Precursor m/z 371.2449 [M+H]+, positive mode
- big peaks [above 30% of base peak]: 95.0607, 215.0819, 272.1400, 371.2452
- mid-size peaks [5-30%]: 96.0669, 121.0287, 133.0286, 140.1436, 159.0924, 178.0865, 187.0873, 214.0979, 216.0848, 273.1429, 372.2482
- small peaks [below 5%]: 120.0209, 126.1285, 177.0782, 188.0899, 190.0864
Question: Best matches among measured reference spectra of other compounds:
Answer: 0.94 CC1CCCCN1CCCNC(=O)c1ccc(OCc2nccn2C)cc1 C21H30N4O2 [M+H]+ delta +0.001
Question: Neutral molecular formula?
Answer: C21H30N4O2
Question: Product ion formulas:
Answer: 272.1400 C15H18N3O2+, 215.0819 C12H11N2O2+, 95.0607 C5H7N2+
Question: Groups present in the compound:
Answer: amide; tertiary amine; benzene ring; piperidine; imidazole
Question: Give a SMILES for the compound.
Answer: CC1CCCN(C(C)CNC(=O)c2ccc(OCc3nccn3C)cc2)C1
Question: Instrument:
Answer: Bruker timsTOF Pro 2
Question: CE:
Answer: 20/40/60 eV combined
Question: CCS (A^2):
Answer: 201.7
